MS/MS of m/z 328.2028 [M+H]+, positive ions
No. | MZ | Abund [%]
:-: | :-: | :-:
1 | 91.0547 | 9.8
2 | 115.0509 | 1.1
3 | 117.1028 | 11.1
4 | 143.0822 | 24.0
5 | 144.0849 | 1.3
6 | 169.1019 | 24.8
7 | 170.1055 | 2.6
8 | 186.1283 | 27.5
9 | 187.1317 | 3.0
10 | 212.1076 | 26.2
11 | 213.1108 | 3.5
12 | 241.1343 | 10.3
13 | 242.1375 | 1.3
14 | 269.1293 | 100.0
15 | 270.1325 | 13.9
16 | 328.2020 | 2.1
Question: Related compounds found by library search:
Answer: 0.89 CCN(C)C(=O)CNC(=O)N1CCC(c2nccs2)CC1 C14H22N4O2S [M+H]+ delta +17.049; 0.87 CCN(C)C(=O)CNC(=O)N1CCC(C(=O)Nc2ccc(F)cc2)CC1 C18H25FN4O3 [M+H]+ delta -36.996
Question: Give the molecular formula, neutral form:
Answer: C19H25N3O2
Question: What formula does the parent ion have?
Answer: C19H26N3O2+
Question: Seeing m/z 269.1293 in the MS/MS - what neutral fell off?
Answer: C3H9N
Question: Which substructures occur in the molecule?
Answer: amide; urea; benzene ring; pyrrolidine
Question: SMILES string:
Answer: CCN(C)C(=O)CNC(=O)N1C2C=C(c3ccccc3)CC1CC2
Question: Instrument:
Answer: Bruker timsTOF Pro 2
Question: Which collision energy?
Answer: 20 eV
Question: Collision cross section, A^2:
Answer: 186.2
